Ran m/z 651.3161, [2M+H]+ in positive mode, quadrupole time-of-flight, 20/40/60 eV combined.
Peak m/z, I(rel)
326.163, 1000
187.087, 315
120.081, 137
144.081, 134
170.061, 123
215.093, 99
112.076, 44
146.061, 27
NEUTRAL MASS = 325.1539
FORMULA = C17H19N5O2
SMILES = CC(NC(=O)C1=CCCC1)c1ccc(-n2cc(C(N)=O)nn2)cc1
